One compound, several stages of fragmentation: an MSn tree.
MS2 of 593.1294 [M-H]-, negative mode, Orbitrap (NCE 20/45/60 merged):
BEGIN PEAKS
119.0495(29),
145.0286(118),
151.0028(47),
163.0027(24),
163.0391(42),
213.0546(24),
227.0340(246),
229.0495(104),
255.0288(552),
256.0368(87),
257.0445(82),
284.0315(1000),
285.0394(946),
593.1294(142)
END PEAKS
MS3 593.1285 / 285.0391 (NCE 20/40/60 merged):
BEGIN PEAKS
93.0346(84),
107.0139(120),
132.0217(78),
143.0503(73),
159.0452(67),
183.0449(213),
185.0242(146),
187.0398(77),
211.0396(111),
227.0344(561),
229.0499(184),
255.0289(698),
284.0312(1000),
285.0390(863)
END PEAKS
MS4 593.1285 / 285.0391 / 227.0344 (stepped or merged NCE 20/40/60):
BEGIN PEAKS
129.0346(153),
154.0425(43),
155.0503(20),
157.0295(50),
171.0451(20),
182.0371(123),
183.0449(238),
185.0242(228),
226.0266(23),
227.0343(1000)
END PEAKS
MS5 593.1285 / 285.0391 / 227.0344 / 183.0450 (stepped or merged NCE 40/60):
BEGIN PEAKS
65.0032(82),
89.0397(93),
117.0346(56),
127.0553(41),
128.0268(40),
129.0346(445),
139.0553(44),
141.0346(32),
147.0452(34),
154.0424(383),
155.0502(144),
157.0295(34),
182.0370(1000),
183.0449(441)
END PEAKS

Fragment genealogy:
C30H25O13-, minus C15H16O7 gives C15H9O6-, minus C2H2O2 gives C13H7O4-, minus CO2 gives C12H7O2-
Question: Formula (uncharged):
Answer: C30H26O13
Question: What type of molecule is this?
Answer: Phenylpropanoids and polyketides > Flavonoids > Flavonoid glycosides
Question: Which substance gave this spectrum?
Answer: Tiliroside
Question: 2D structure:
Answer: O=C(C=Cc1ccc(O)cc1)OCC1OC(Oc2c(-c3ccc(O)cc3)oc3cc(O)cc(O)c3c2=O)C(O)C(O)C1O
Question: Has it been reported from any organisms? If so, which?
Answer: Quercus ilex, Phlomoides spectabilis and others
